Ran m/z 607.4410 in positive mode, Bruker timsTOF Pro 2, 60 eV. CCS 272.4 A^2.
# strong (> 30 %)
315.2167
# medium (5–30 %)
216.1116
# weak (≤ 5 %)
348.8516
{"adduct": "[2M+Na]+", "formula": "C16H28N4O", "fragments": "315.2167 C16H28N4NaO+, 216.1116 C10H15N3NaO+", "smiles": "CC(C)c1cc(C(=O)NCCN2CCCCC2C)nn1C", "name": "1-methyl-N-[2-(2-methylpiperidin-1-yl)ethyl]-5-(propan-2-yl)-1H-pyrazole-3-carboxamide"}
